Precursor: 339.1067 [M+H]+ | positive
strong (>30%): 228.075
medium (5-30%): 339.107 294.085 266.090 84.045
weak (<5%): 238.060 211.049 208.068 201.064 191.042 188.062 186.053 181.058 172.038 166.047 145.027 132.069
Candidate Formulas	C15H13F3N4O2 (+1.1 ppm), C14H18ClF3N2O2 (-4.3 ppm), C11H20FN4O3PS (+4.9 ppm), C14H21Cl2FN2O2 (+8.9 ppm); 88 CHNOPSFCl formulas within 10 ppm
Formula	C15H13F3N4O2
Fragments	294.085 C14H11F3N3O+; 266.090 C13H11F3N3+; 228.075 C10H9F3N3+; 84.045 C4H6NO+
Neutral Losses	CH3NO (formamide (or NH3 + CO)) to 294.085
Smiles	O=C1CCC(C(=O)Nc2ccn(-c3cccc(C(F)(F)F)c3)n2)N1
Name	(2R)-5-oxo-N-{1-[3-(trifluoromethyl)phenyl]-1H-pyrazol-3-yl}pyrrolidine-2-carboxamide
Instrument	Bruker timsTOF Pro 2
Collision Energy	20/40/60 eV combined
Ccs	182.1
